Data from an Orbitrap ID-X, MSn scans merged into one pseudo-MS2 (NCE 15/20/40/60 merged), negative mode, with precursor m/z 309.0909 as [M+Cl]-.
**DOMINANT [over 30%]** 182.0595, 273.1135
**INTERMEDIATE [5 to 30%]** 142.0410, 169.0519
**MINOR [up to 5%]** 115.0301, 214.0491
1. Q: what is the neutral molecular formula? C17H14N4
2. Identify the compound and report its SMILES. N#Cc1ccc2ncnc(NCCc3ccccc3)c2c1
3. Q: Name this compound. Senexin A
